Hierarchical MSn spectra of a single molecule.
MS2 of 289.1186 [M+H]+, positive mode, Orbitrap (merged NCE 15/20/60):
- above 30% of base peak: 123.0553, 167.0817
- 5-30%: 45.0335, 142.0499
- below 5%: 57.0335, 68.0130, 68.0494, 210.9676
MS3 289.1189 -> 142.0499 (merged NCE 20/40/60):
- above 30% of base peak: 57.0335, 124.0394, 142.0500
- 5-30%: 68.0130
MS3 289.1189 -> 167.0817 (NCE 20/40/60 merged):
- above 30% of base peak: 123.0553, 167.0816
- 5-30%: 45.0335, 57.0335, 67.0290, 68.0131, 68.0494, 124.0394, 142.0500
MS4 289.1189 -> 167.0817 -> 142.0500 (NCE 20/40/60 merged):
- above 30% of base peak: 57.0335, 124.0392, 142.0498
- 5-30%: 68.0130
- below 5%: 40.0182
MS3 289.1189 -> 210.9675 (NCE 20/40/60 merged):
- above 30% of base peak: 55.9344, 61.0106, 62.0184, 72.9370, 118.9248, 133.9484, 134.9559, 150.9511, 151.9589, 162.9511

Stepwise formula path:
C15H17N2O4+ -(C7H6O2)-> C8H11N2O2+
Chemical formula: C15H16N2O4. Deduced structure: CCc1ocnc1C(=O)N1CCOc2cc(O)ccc2C1.
